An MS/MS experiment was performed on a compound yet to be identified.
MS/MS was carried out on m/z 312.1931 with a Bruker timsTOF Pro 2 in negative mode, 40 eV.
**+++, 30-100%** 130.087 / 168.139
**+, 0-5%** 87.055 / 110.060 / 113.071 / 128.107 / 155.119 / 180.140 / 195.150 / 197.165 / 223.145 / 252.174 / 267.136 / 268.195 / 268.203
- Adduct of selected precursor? [M-H]-
- Formula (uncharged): C15H27N3O4
- Equivalents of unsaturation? 4
- Output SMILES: CN(C)C(=O)N1CCCC(C(=O)NC(C(=O)O)C(C)(C)C)C1
